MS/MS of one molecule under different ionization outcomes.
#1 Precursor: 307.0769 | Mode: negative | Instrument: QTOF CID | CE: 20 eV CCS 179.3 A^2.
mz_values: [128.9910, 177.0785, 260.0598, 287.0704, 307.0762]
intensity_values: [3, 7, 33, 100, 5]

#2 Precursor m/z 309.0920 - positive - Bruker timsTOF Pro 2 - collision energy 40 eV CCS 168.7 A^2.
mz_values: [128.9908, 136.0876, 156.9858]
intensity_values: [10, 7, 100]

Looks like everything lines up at 308.0842 from 307.0769 as [M-H]-, 308.0847 from 309.0920 as [M+H]+ neutral.
1. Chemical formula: C14H14ClFN4O
2. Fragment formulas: from the [M+H]+ precursor, 156.9858 C7H3ClFO+, 128.9908 C6H3ClF+
3. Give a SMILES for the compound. O=C(c1cccc(Cl)c1F)N1CCCCC1c1nc[nH]n1
